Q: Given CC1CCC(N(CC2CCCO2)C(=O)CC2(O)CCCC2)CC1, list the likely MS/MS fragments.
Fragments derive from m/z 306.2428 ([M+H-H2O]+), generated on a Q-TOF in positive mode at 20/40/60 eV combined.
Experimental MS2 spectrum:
high, >30%	81.0701 [C6H9+], 102.0916 [C5H12NO+], 198.1859 [C12H24NO+], 306.2441 [C19H32NO2+]
mid, 5-30%	79.0541 [C6H7+], 83.0499 [C5H7O+], 84.0803 [C5H10N+], 85.0646 [C5H9O+], 97.1013 [C7H13+], 100.0760 [C5H10NO+], 109.0652 [C7H9O+], 128.0715 [C6H10NO2+], 210.1498 [C12H20NO2+], 224.1649 [C13H22NO2+]
low, <5%	67.0550 [C5H7+], 69.0699 [C5H9+]
